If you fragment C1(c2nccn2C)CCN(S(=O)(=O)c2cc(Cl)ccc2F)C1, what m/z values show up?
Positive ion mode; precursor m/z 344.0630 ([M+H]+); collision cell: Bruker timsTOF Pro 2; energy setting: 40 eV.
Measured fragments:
83.0608 16 C4H7N2+
95.0619 2
96.0682 10 C5H8N2+
107.0609 25 C6H7N2+
108.0687 42 C6H8N2+
109.0767 100
122.0852 4
123.0796 14
123.0927 11
135.0922 3 C8H11N2+
150.1027 7 C8H12N3+
192.9526 2 C6H3ClFO2S+
344.0632 44 C14H16ClFN3O2S+
